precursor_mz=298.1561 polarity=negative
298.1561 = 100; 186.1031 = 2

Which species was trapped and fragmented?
[M-H]-
Formulas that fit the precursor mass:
C17H21N3O2 (0.0 ppm), C9H25N5O4S (+2.2 ppm), C10H21N9S (-2.3 ppm), C11H27Cl2N5 (-3.3 ppm), C14H22FN3O3 (-3.8 ppm); 11 CHNOPSFCl formulas within 5 ppm
What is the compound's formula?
C17H21N3O2
Any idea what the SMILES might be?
Cc1cccc(Cn2nccc2NC(=O)C2CCOCC2)c1
Which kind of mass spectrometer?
Orbitrap ID-X
Energy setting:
20% (normalized)
